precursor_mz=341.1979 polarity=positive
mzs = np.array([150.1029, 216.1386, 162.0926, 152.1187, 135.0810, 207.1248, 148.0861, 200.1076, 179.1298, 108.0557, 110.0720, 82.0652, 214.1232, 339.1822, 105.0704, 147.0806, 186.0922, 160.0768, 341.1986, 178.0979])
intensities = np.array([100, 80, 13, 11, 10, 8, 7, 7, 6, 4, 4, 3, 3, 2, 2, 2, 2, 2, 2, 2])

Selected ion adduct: [M+H]+. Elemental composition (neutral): C19H24N4O2. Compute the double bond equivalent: 10. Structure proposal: COc1cccc2c1CCN(C1CCCN(c3cnn(C)c3)C1=O)C2. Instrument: Bruker timsTOF Pro 2. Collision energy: 40 eV. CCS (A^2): 186.3.
